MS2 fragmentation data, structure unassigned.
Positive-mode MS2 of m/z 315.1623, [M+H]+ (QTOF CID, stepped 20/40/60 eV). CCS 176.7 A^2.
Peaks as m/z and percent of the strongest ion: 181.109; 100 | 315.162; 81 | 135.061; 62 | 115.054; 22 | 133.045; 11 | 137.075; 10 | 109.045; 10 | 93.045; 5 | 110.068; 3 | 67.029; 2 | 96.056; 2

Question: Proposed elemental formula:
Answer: C17H19FN4O
Question: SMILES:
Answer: Fc1cccc2c1CCC2Nc1cc(N2CCOCC2)ncn1
